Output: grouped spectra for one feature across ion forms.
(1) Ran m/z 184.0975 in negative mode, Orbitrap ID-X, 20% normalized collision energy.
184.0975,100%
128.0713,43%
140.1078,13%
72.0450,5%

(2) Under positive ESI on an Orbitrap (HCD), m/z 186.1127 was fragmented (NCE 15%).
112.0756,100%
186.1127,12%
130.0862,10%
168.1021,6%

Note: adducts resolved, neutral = 185.1048 from 184.0975 as [M-H]-; 185.1054 from 186.1127 as [M+H]+.
FORMULA	C9H15NO3
FRAGMENTS	from the [M-H]- precursor, 140.1078 C8H14NO-; 128.0713 C6H10NO2-; 72.0450 C3H6NO-
SMILES	CCC(=O)NC1CCC(C(=O)O)C1
